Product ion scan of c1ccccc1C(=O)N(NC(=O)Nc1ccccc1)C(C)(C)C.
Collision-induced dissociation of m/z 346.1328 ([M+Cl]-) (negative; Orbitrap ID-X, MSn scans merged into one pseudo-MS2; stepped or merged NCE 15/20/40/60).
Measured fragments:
strong (>30%): 191.1189 [C11H15N2O-] 310.1556 [C18H20N3O2-]
medium (5-30%): 92.0505 [C6H6N-] 134.0486 135.0564 [C7H7N2O-] 346.1318
weak (<5%): 41.9984 [CNO-] 121.0293
